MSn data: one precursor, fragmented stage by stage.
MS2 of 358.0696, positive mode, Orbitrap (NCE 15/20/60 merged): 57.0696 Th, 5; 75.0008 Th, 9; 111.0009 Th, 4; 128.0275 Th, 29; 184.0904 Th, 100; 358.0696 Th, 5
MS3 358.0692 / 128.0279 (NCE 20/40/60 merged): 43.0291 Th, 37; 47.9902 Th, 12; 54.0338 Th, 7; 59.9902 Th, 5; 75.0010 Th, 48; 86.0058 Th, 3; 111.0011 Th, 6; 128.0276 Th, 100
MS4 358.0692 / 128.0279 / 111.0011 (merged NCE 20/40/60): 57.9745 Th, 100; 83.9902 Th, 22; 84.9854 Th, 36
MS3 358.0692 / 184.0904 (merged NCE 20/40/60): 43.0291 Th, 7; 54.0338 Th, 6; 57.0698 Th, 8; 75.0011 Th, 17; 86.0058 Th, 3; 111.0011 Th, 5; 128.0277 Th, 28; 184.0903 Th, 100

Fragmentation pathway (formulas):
C13H21BrN5S+, minus C9H15BrN2 gives C4H6N3S+, minus H3N gives C4H3N2S+
C13H21BrN5S+, minus C5H7BrN2 gives C8H14N3S+
ADDUCT: [M+H]+
FORMULA: C13H20BrN5S
SMILES: CCCCNc1nnc(CCn2nc(C)c(Br)c2C)s1
